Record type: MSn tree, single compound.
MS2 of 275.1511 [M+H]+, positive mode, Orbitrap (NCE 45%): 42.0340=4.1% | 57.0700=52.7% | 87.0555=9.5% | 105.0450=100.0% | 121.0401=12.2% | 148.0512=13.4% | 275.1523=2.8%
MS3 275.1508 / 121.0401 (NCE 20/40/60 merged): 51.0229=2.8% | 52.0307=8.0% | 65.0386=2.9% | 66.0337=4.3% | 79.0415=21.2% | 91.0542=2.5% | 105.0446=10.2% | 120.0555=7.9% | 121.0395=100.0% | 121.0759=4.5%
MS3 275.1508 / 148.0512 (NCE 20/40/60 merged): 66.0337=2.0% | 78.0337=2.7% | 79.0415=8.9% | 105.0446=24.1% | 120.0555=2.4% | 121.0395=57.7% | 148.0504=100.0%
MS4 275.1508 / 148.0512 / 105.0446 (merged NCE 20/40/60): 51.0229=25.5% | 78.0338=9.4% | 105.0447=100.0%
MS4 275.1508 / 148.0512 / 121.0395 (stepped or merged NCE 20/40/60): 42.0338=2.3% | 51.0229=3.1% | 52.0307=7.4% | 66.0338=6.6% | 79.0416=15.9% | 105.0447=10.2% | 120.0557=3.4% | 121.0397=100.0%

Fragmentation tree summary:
C14H19N4O2+, minus C7H13NO gives C7H6N3O+, minus CHNO gives C6H5N2+
C14H19N4O2+, minus C7H13NO gives C7H6N3O+, minus CHN gives C6H5N2O+
FORMULA	C14H18N4O2
SMILES	CC(NC(=O)C(C)(C)C)c1nc(-c2ccncc2)no1
